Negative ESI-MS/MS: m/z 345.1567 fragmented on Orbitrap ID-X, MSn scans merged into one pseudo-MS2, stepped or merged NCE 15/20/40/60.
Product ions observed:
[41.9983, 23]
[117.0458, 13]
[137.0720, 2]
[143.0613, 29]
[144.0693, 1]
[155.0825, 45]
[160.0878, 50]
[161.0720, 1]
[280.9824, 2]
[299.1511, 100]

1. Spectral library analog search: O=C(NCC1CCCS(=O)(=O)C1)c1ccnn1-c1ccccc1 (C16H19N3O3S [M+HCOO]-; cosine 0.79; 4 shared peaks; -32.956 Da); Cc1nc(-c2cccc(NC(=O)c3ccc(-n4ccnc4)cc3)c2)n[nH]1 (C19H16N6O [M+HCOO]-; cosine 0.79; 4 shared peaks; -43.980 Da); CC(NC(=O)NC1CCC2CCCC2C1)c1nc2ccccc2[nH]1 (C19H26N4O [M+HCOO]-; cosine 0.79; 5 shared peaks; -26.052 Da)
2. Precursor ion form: [M+HCOO]-
3. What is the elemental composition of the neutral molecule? C16H20N4O2
4. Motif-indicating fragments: 41.9983 = cyanate
5. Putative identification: N-[(1S)-1-(1H-1,3-benzodiazol-2-yl)ethyl]-1-methyl-2-oxopiperidine-4-carboxamide
6. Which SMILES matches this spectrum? CC(NC(=O)C1CCN(C)C(=O)C1)c1nc2ccccc2[nH]1
